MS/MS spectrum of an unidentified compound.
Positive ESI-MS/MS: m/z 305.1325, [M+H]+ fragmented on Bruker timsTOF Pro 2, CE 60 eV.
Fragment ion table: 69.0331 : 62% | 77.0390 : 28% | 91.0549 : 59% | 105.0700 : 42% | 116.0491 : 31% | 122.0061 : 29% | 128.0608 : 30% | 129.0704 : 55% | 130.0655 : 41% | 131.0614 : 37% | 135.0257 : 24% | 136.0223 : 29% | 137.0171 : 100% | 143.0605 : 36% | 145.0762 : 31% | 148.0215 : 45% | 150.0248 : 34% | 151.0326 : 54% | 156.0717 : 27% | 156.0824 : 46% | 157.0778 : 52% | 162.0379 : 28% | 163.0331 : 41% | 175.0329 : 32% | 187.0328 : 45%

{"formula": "C16H20N2O2S", "groups": "amide; nitrile; thiophene", "smiles": "N#Cc1c(NC(=O)C2CCOC2)sc2c1CCCCCC2", "name": "N-{3-cyano-4H,5H,6H,7H,8H,9H-cycloocta[b]thiophen-2-yl}oxolane-3-carboxamide"}
